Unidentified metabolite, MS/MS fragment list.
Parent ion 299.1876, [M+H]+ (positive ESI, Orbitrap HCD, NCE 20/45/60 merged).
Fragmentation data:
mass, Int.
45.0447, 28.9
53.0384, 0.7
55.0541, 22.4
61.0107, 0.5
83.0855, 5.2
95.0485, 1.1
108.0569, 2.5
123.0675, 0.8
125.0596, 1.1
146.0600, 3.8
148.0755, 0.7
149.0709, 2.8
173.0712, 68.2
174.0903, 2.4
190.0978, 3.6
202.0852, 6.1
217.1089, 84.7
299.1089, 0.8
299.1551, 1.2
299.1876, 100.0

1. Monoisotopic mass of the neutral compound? 298.1794
2. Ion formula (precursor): C17H23N4O+
3. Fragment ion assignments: 217.1089 C11H13N4O+, 202.0852 C10H10N4O+, 55.0541 C4H7+
4. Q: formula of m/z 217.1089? C11H13N4O+
5. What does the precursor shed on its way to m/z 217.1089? C6H10
6. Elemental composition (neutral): C17H22N4O
7. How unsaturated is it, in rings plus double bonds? 9
8. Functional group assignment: methoxy, aniline nitrogen, benzene ring, pyrimidine
9. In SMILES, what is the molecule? COc1ccc(Nc2cc(NC3CCCCC3)ncn2)cc1
10. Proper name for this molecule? VUT-MK142
